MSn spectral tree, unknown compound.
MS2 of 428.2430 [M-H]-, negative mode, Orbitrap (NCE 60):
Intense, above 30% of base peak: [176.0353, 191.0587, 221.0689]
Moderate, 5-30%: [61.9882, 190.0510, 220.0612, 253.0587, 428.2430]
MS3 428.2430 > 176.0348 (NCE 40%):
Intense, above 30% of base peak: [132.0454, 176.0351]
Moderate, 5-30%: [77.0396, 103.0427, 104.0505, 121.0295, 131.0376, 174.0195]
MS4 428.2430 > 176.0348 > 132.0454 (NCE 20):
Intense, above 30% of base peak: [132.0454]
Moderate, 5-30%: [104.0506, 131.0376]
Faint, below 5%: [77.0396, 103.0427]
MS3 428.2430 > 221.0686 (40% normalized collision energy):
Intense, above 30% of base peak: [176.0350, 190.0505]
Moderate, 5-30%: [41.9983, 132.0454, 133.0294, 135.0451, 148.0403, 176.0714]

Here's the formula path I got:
C25H34NO5- -(C16H28O2)-> C9H6NO3- -(CO2)-> C8H6NO-
C25H34NO5- -(C14H23O)-> C11H11NO4-
{"formula": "C25H35NO5", "class": "Organoheterocyclic compounds > Isoindoles and derivatives > Isoindolines", "smiles": "CC1CCC2C(C)(C)C(O)CCC2(C)C12Cc1c(O)cc3c(c1O2)CN(CCO)C3=O", "name": "Stachybotramide", "main_genus": "Stachybotrys"}
